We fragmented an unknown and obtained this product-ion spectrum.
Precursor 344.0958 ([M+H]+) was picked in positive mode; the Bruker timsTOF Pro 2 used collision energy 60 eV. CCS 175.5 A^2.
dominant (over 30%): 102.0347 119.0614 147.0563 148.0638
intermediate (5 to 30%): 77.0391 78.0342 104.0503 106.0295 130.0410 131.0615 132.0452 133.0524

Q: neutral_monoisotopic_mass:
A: 343.0881
Q: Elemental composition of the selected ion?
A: C16H12F2N5O2+
Q: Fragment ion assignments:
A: 77.0391 C6H5+
Q: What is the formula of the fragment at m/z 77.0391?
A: C6H5+
Q: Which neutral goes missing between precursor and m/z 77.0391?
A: C10H7F2N5O2
Q: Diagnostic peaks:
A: 77.0391 = phenyl
Q: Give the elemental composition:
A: C16H11F2N5O2
Q: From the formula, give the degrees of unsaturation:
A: 13
Q: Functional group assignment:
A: nitrile; benzene ring
Q: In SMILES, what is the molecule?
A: c1cccc(OCc2nnnn2-c2ccc(OC(F)F)cc2)c1C#N
